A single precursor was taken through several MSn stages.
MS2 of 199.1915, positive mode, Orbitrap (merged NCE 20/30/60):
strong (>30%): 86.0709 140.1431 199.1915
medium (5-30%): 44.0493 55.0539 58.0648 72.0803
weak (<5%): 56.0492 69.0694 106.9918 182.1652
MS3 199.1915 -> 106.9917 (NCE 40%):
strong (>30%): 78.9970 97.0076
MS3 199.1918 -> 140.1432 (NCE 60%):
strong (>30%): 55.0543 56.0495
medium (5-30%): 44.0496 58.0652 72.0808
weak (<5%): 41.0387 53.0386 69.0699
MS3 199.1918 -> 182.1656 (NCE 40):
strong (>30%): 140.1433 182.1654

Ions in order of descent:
C10H23N4+ -(CH5N3)-> C9H18N+
C10H23N4+ -(H3N)-> C10H20N3+
- Which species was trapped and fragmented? [M+H]+
- Elemental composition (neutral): C10H22N4
- Ontology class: Organonitrogen compounds / Guanidines
- Translate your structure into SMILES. NC(N)=NCCN1CCCCCCC1
- Exam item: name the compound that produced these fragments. guanethidine sulfate
